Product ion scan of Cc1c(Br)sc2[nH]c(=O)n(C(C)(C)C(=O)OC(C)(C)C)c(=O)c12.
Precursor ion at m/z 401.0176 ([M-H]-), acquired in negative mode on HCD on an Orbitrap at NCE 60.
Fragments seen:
258.917 100.0
78.918 74.2
150.996 32.5
300.964 14.7
41.998 7.2
57.034 6.8
215.912 6.7
178.991 6.4
